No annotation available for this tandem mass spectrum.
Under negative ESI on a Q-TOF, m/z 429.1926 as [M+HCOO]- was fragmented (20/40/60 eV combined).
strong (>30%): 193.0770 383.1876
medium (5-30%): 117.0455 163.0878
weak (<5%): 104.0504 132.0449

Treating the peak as [M+HCOO]- leaves a neutral of 429.1926 - 44.9982 = 384.1944 Da.
Even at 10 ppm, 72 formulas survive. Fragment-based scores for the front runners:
C24H24N4O -1.6 ppm, 100%
C17H21FN10 +2.4 ppm, 100%
C10H29N10O2PS +2.8 ppm, 91%
C21H25FN4O2 -4.6 ppm, 100%
Fragment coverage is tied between C24H24N4O and C17H21FN10; the assignment is C24H24N4O (-1.6 ppm, RDBE 15).
Candidate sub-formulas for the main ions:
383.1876 C24H23N4O-, loss of formic acid from the adduct (CH2O2)
193.0770 C13H9N2-, loss of C12H16N2O3
163.0878 C9H11N2O-, loss of C16H14N2O2
132.0449 C8H6NO-, loss of C17H19N3O2
117.0455 C7H5N2-, loss of C18H20N2O3
104.0504 C7H6N-, loss of C18H19N3O3
Fragment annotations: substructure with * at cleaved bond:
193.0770 *c1ccc(-n2cnc3ccccc32)cc1
163.0878 *N(C)C(=O)NCc1ccccc1
132.0449 *C(=O)NCc1ccccc1
117.0455 *n1cnc2ccccc21
Formula C24H24N4O - structure CC(c1ccc(-n2cnc3ccccc32)cc1)N(C)C(=O)NCc1ccccc1.
